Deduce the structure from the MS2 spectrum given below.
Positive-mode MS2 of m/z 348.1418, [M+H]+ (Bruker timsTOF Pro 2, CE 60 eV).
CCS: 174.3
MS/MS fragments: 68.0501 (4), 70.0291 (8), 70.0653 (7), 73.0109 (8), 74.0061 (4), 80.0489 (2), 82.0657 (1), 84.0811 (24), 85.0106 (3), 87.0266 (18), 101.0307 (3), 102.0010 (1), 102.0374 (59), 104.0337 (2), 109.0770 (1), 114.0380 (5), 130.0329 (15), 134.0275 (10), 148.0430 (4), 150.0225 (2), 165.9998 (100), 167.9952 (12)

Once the [M+H]+ adduct is accounted for, M = 348.1418 - 1.0073 = 347.1345 Da.
Formula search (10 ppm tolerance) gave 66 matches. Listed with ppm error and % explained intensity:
C12H19F2N7OS +1.5 ppm, 95%
C9H20F3N7O2S -1.7 ppm, 96%
C14H25N3O3S2 +2.3 ppm, 100%
C11H23F2N3O5S +5.4 ppm, 95%
Preferred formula C14H25N3O3S2 -- +2.3 ppm, RDBE 4, strongest fragment support.
Interpreting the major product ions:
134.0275 C4H8NO2S+, loss of C10H18N2OS
130.0329 C5H8NOS+, loss of C9H18N2O2S
102.0374 C4H8NS+, loss of C10H18N2O3S
87.0266 C4H7S+, loss of C10H19N3O3S
84.0811 C5H10N+, loss of C9H16N2O3S2; tetrahydropyridinium (piperidine type)
73.0109 C3H5S+, loss of C11H21N3O3S
70.0291 C3H4NO+, loss of C11H22N2O2S2
Possible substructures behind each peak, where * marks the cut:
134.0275 *C1CCCN1S(*)(=O)=O
130.0329 *C(=O)N1CCSCC1
102.0374 *N1CCSCC1
87.0266 *CCSCC*
The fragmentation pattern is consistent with O=C(C1CCCN1S(=O)(=O)N1CCCCC1)N1CCSCC1, formula C14H25N3O3S2.
